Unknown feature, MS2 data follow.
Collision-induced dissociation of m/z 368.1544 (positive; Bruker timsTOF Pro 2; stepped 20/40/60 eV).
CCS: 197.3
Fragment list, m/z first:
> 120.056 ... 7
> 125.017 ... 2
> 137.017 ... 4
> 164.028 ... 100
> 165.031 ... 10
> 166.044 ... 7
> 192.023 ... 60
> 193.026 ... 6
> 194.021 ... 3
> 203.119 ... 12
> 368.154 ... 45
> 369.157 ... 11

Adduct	[M+H]+
Precursor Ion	C19H22N5OS+
Formula	C19H21N5OS
Rdbe	12
Groups	amide, primary amine, benzene ring, pyrrolidine, pyrazole, thiazole
Smiles	c1(C(=O)N2CC(CN)C(c3ccccc3)C2)cnc(-c2cnn(C)c2)s1
